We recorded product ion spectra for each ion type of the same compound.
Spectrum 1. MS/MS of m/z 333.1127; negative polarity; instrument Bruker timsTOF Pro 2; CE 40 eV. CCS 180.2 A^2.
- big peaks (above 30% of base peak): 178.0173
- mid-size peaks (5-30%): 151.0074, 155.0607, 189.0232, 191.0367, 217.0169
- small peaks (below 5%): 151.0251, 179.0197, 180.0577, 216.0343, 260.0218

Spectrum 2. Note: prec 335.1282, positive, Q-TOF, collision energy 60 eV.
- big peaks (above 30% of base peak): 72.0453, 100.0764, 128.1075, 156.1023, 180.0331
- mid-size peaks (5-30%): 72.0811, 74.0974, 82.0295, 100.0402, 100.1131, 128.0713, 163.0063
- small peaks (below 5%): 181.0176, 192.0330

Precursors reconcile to 334.1200 from 333.1127 as [M-H]-, 334.1209 from 335.1282 as [M+H]+.
- Which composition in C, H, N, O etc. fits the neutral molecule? C16H19ClN4O2
- Fragment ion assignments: from the [M+H]+ precursor, 180.0331 C8H7ClN3+, 156.1023 C8H14NO2+, 128.1075 C7H14NO+, 100.0764 C5H10NO+, 72.0453 C3H6NO+
- In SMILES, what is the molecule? C(CC(=O)Nc1ccc2cc(Cl)cnc2n1)C(=O)N(CC)CC
